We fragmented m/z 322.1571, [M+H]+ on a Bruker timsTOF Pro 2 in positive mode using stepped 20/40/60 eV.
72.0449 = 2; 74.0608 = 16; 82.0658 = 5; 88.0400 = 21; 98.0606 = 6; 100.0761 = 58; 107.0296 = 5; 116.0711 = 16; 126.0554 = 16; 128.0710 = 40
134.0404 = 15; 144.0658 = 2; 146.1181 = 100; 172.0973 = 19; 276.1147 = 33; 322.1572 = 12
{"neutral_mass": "321.1489", "formula": "C16H20FN3O3", "smiles": "N(Cc1ccc(C#N)c(F)c1)C(=O)N1CCOC(COCC)C1"}
